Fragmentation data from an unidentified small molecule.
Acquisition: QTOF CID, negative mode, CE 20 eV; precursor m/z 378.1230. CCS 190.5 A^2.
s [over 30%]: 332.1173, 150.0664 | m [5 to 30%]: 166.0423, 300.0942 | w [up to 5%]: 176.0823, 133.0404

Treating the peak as [M+HCOO]- leaves a neutral of 378.1230 - 44.9982 = 333.1248 Da.
Formula: C17H20ClN3O2, +1.2 ppm, RDBE 9 (one of 58 candidates at 10 ppm).
Here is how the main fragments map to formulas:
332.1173 C17H19ClN3O2-, loss of formic acid from the adduct (CH2O2)
176.0823 C9H10N3O-, loss of C9H11ClO3
166.0423 C9H9ClN-, loss of C9H12N2O4
150.0664 C7H8N3O-, loss of C11H13ClO3
133.0404 C7H5N2O-, loss of C11H16ClNO3
Result: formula C17H20ClN3O2, SMILES COC(c1ccc(Cl)cc1)C(C)NC(=O)NCc1ccncc1
